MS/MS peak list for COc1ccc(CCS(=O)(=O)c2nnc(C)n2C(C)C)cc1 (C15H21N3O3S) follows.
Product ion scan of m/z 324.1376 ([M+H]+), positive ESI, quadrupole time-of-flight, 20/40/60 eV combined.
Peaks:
mz	324.1376	284.0896	282.0911	218.1293	135.0810	121.0644	120.0572	105.0704	103.0548	91.0547	79.0546	77.0390
rel. int.	4	3	26	5	100	5	8	26	13	4	12	10
ion	C15H22N3O3S+	-	C12H16N3O3S+	-	C9H11O+	C8H9O+	-	C8H9+	C8H7+	C7H7+	C6H7+	C6H5+
